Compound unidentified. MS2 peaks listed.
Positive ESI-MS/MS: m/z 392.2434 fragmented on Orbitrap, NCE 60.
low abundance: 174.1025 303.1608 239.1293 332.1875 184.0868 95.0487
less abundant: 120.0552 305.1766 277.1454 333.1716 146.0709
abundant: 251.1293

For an [M+H]+ ion, the uncharged species has mass 392.2434 - 1.0073 = 391.2361 Da.
Considering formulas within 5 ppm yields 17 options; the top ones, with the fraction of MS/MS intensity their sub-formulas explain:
C19H34FNO6 -2.3 ppm, 75%
C23H29N5O -2.8 ppm, 100%
C20H38FNOS2 -4.5 ppm, 81%
Checked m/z 120.0552 again - fits C6H6N3+ under C23H29N5O, nothing fits under C20H38FNOS2.
The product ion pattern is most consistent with C23H29N5O (mass error -2.8 ppm, RDBE 12).
Working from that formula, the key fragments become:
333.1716 C20H21N4O+, loss of C3H9N
305.1766 C19H21N4+, loss of C4H9NO
303.1608 C19H19N4+, loss of C4H11NO
277.1454 C17H17N4+, loss of C6H13NO
251.1293 C15H15N4+, loss of C8H15NO
239.1293 C14H15N4+, loss of C9H15NO
120.0552 C6H6N3+, loss of C17H24N2O
Structural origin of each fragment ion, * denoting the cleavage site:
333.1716 *C(=O)C1CCN(c2nccn3nc(-c4ccc(C)cc4C)cc23)CC1
305.1766 *C1CCN(c2nccn3nc(-c4ccc(C)cc4C)cc23)CC1
303.1608 *C1CCN(c2nccn3nc(-c4ccc(C)cc4C)cc23)CC1
239.1293 *N(*)c1nccn2nc(-c3ccc(C)cc3C)cc12
Output: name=1-[2-(2,4-DIMETHYLPHENYL)PYRAZOLO[1,5-A]PYRAZIN-4-YL]-N-(PROPAN-2-YL)PIPERIDINE-4-CARBOXAMIDE; formula=C23H29N5O; smiles=Cc1ccc(-c2cc3c(N4CCC(C(=O)NC(C)C)CC4)nccn3n2)c(C)c1
